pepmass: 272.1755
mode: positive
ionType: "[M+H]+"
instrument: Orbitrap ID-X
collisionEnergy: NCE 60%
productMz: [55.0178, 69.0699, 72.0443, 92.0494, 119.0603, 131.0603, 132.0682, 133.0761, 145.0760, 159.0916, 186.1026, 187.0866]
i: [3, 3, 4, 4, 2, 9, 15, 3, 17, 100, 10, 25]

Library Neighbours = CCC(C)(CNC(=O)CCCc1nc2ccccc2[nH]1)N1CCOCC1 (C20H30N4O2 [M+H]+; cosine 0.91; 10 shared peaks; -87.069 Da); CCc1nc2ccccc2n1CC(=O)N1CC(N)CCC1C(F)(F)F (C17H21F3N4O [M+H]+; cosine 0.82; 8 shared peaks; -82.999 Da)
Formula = C16H21N3O
Smiles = [nH]1c(CCCC(=O)NC2CCCC2)nc2ccccc12
